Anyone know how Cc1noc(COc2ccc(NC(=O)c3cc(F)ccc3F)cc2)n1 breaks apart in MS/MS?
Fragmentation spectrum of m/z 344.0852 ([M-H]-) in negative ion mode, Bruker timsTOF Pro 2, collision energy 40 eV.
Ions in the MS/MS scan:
>30%: [134.0253 [C7H4NO2-]]
5-30%: [247.0450 [C13H7F2NO2-] 106.0301 [C6H4NO-]]
<5%: [113.0223 [C6H3F2-]]
